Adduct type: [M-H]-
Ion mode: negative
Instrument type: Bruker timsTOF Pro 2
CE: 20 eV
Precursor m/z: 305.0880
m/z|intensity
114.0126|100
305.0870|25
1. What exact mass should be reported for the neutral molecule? 306.0951
2. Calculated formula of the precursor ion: C14H14FN4OS-
3. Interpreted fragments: 114.0126 C3H4N3S-
4. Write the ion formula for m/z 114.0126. C3H4N3S-
5. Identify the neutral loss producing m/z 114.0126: C11H10FNO
6. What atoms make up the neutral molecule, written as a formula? C14H15FN4OS
7. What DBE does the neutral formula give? 9
8. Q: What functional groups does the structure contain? urea; benzene ring; aryl fluoride
9. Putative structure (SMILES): C1CCC1(NC(=O)Nc1nnc(C)s1)c1ccc(F)cc1
10. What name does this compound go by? 3-[1-(4-fluorophenyl)cyclobutyl]-1-(5-methyl-1,3,4-thiadiazol-2-yl)urea
